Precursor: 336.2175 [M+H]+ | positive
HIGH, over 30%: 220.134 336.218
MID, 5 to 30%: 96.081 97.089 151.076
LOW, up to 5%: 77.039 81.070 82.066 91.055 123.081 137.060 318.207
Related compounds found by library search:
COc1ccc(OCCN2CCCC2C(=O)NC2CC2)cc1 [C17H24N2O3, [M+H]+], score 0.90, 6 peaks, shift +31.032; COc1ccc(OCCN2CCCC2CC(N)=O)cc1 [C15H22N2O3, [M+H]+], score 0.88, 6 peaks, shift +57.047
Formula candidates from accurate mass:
C19H29NO4 (+1.7 ppm), C17H34FNS2 (-4.3 ppm), C17H26FN5O (-5.7 ppm), C19H30ClN3 (-7.8 ppm), C15H25N7O2 (+9.7 ppm); 17 CHNOPSFCl formulas within 10 ppm
What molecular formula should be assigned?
C19H29NO4
Substructures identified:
alcohol; methoxy; tertiary amine; benzene ring; pyrrolidine
Q: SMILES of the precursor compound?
C1CCC(C2COCCC2(C)O)N1CCOc1cccc(OC)c1
Instrument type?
Bruker timsTOF Pro 2
CE:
stepped 20/40/60 eV
Collision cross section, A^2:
180.5
